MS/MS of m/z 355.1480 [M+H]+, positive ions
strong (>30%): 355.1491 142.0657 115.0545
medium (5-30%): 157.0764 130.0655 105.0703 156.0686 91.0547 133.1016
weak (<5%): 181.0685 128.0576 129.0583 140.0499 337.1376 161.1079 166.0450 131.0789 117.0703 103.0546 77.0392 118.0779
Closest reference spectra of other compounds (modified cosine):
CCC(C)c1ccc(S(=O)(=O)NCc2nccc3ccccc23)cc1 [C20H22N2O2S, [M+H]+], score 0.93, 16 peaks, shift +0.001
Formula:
C20H22N2O2S
Precursor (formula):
C20H23N2O2S+
Assigned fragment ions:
157.0764 C10H9N2+; 156.0686 C10H8N2+; 142.0657 C10H8N+; 133.1016 C10H13+; 130.0655 C9H8N+; 115.0545 C9H7+
Proposed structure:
S(=O)(=O)(NCc1nccc2ccccc12)c1ccc(C(C)(C)C)cc1
Best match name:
4-tert-butyl-N-[(isoquinolin-1-yl)methyl]benzene-1-sulfonamide
Instrument:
Bruker timsTOF Pro 2
Collision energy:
20/40/60 eV combined
CCS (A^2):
192.2
